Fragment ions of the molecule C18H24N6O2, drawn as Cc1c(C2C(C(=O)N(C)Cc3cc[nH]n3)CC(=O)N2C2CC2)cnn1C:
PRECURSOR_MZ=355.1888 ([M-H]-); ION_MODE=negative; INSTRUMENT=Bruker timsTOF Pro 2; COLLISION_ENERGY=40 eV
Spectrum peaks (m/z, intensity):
Product m/z  Intensity    Ion
84.0457      15           C4H6NO-
112.0404     100          C5H6NO2-
135.0929     7            C8H11N2-
161.0710     6            C9H9N2O-
218.0931     5            C11H12N3O2-
Ion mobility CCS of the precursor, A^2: 182.7
